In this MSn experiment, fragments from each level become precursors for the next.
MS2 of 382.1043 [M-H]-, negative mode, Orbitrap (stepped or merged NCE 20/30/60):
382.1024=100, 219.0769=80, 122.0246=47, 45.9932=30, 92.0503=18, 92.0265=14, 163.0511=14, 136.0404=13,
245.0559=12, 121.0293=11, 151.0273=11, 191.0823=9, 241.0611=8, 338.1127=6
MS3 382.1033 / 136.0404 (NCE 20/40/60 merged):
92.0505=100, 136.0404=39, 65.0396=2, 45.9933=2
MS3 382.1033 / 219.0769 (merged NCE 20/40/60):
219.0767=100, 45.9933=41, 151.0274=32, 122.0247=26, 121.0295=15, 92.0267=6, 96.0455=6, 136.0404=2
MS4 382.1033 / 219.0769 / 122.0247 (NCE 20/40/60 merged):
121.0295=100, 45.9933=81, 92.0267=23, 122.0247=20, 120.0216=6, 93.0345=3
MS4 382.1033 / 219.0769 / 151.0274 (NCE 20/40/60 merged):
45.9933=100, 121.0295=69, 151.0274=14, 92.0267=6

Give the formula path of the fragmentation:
C19H16N3O6-, minus C12H10N2O4 gives C7H6NO2-
C19H16N3O6-, minus C8H5NO3 gives C11H11N2O3-, minus C5H7NO gives C6H4NO2-
C19H16N3O6-, minus C8H5NO3 gives C11H11N2O3-, minus C4H6N gives C7H5NO3-
- Candidate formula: C19H17N3O6
- Identify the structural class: Benzenoids > Benzene and substituted derivatives > Benzoic acids and derivatives
- Annotated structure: O=C(O)c1ccccc1NC(=O)C1CCCN1C(=O)c1ccc([N+](=O)[O-])cc1
